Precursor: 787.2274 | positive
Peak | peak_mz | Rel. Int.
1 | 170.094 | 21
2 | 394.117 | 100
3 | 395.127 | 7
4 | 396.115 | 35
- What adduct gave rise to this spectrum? [2M+H]+
- What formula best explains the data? C18H20ClN3O5
- What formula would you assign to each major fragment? 394.117 C18H21ClN3O5+; 170.094 C7H12N3O2+
- Which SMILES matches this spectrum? c12cc(CC(=O)N3CCC4(CC3)NC(=O)NC4=O)cc(Cl)c1OCCCO2
- Exam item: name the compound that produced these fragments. 8-[2-(9-chloro-3,4-dihydro-2H-1,5-benzodioxepin-7-yl)acetyl]-1,3,8-triazaspiro[4.5]decane-2,4-dione
- Which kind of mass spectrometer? Bruker timsTOF Pro 2
- Energy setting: 40 eV
- Collision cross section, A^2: 268.9
